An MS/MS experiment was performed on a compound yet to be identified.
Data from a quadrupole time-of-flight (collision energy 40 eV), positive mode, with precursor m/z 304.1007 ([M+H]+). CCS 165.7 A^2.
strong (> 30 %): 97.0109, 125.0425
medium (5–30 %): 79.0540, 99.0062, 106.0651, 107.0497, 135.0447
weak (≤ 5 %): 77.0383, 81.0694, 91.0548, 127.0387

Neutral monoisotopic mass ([M+H]+): 304.1007 - 1.0073 = 303.0934 Da
Taking C16H17NO3S from the 45 candidates at 10 ppm (+1.7 ppm error, RDBE 9).
Breaking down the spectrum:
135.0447 C8H7O2+, loss of C8H11NOS
125.0425 C7H9S+, loss of C9H9NO3
107.0497 C7H7O+, loss of C9H11NO2S
106.0651 C7H8N+, loss of C9H10O3S
97.0109 C5H5S+, loss of C11H13NO3
91.0548 C7H7+, loss of C9H11NO3S; benzyl/tropylium
79.0540 C6H7+, loss of C10H11NO3S
Annotation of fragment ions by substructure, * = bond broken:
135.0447 *C(C(=O)O)c1ccccc1
125.0425 *C(C)Cc1cccs1
106.0651 *NC(*)c1ccccc1
97.0109 *Cc1cccs1
Candidate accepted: CC(Cc1cccs1)C(=O)NC(C(=O)O)c1ccccc1, C16H17NO3S.
Stereochemistry: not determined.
